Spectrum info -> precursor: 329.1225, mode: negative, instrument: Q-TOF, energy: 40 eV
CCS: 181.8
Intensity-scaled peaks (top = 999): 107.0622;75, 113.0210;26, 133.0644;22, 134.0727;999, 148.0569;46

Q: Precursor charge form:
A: [M-H]-
Q: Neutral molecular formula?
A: C17H16F2N4O
Q: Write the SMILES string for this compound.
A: O=C(Nc1cnc(C2CC2)nc1)N1CCc2c(F)ccc(F)c2C1
